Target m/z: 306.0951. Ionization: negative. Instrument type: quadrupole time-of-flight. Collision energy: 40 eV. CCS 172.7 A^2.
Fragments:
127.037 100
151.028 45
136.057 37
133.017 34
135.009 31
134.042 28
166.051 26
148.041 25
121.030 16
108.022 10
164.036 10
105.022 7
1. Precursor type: [M-H]-
2. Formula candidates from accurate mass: C7H17F3N5O3P (+0.9 ppm), C16H15F2NO3 (+1.2 ppm), C8H20ClF2N5OS (-7.0 ppm), C14H14F5NO (+9.2 ppm); 42 CHNOPSFCl formulas within 10 ppm
3. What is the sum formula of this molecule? C16H15F2NO3
4. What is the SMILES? COc1ccc(C(=O)NCCc2c(F)cccc2F)c(O)c1
